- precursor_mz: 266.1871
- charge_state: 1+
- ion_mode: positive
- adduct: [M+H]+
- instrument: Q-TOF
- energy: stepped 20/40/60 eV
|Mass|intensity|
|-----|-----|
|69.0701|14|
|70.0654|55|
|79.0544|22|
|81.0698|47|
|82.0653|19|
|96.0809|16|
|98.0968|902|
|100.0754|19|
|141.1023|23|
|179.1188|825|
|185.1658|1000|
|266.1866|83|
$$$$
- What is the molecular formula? C14H23N3O2
- Assigned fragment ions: 185.1658 C10H21N2O+; 179.1188 C10H15N2O+; 98.0968 C6H12N+; 81.0698 C6H9+; 70.0654 C4H8N+
- Can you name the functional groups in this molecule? tertiary amine, urea, piperidine, morpholine, alkyne
- Structure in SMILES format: C#CCNC(=O)N1CCCCC1CN1CCOCC1
